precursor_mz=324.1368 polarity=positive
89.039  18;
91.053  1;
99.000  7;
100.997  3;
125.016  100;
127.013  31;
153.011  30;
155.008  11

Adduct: [M+H]+
Formula: C17H22ClNO3
Precursor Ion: C17H23ClNO3+
Fragments: 153.011 C8H6ClO+, 125.016 C7H6Cl+, 89.039 C7H5+
Diagnostic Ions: 125.016 = chlorobenzyl
Smiles: Cc1c(Cl)cccc1C(=O)N1CCCC1C1COCCC1O
Instrument: Bruker timsTOF Pro 2
Collision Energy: 60 eV
Ccs: 173.0
